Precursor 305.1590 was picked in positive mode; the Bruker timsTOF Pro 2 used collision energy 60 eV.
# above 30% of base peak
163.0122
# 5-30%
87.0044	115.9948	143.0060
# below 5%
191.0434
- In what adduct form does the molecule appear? [M+H]+
- Which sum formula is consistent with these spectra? C13H19F3N4O
- Functional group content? amide, secondary amine, piperazine, pyrazole, trifluoromethyl
- Annotation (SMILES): C(=O)(c1cnn(CC)c1C(F)(F)F)N1CC(C)NC(C)C1
- Proposed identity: 1-[1-ethyl-5-(trifluoromethyl)-1H-pyrazole-4-carbonyl]-3,5-dimethylpiperazine
